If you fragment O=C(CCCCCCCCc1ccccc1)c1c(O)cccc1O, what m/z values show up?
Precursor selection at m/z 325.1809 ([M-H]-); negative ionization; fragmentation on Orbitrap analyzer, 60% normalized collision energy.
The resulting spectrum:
peaks:
  - [41.0027, 62, "C2HO-"]
  - [65.0390, 191, "C5H5-"]
  - [67.0183, 94, "C4H3O-"]
  - [91.0183, 492, "C6H3O-"]
  - [108.0211, 69, "C6H4O2-"]
  - [109.0288, 999, "C6H5O2-"]
  - [121.0288, 74, "C7H5O2-"]
  - [122.0366, 72, "C7H6O2-"]
  - [133.0288, 77, "C8H5O2-"]
  - [135.0080, 438, "C7H3O3-"]
  - [146.0365, 565, "C9H6O2-"]
  - [233.1538, 78, "C15H21O2-"]
  - [239.1430, 60]
  - [257.1537, 467]
  - [307.1691, 162, "C21H23O2-"]
  - [325.1802, 221, "C21H25O3-"]
